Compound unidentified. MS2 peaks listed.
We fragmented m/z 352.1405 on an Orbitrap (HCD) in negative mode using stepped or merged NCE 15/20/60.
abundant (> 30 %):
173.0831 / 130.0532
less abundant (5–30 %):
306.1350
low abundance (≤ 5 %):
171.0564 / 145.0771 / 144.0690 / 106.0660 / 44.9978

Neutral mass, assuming [M+HCOO]-: 352.1405 - 44.9982 = 307.1423 Da.
Candidate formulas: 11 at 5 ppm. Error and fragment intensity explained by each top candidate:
C12H17F4N5 +0.9 ppm, 43%
C17H17N5O -3.3 ppm, 100%
C9H19ClFN9 -4.2 ppm, 43%
C10H22N5O4P +4.4 ppm, 30%
Fragment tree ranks C17H17N5O first (-3.3 ppm, RDBE 12).
Fragment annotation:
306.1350 C17H16N5O-, loss of formic acid from the adduct (CH2O2)
173.0831 C9H9N4-, loss of C9H9NO3
130.0532 C8H6N2-, loss of C10H12N3O3
106.0660 C7H8N-, loss of C11H10N4O3
The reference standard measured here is DDX3-IN-1, C17H17N5O, c1ccc(NC(=O)Nc2ccc(-n3cc(C)nn3)cc2)c(C)c1.
